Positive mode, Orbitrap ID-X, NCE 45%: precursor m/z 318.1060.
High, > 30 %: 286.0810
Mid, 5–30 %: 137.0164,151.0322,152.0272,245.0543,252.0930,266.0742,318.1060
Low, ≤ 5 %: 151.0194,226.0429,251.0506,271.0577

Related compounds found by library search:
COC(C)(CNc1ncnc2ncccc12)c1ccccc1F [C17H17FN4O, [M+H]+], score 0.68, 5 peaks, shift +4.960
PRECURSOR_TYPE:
[M+H]+
Give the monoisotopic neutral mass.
317.0998
Formula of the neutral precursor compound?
C16H16FN3OS
Neutral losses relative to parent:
CH4O (methanol) to 286.0810
Best-matching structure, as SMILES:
COC(C)(CNc1nc2cnccc2s1)c1ccccc1F
